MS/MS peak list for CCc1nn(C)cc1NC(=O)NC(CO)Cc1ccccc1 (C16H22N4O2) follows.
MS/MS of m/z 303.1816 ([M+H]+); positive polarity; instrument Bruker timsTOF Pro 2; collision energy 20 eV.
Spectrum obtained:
91.055=7 <C7H7+>,
117.071=14 <C9H9+>,
152.083=100 <C7H10N3O+>,
152.108=27 <C9H14NO+>,
285.171=2 <C16H21N4O+>,
303.182=83 <C16H23N4O2+>
CCS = 178.2
